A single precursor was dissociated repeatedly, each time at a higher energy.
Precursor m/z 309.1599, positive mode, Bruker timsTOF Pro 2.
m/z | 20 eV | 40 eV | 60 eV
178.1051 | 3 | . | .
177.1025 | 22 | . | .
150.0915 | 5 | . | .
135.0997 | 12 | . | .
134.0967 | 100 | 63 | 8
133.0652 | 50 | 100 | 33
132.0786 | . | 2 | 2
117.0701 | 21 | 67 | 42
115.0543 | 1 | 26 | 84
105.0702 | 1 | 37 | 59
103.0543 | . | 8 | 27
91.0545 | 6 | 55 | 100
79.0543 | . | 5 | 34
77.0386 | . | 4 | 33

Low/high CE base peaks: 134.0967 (C9H12N+) / 91.0545 (C7H7+).
ADDUCT: [M+H]+
FRAGMENTS: 177.1025 C10H13N2O+, 134.0967 C9H12N+, 133.0652 C9H9O+, 117.0701 C9H9+, 115.0543 C9H7+, 105.0702 C8H9+, 103.0543 C8H7+, 91.0545 C7H7+
FORMULA: C19H20N2O2
SMILES: c12ccccc1C(NC(=O)NC1CC1c1ccccc1)C(O)C2
NAME: 1-[(1R,2S)-2-hydroxy-2,3-dihydro-1H-inden-1-yl]-3-(2-phenylcyclopropyl)urea
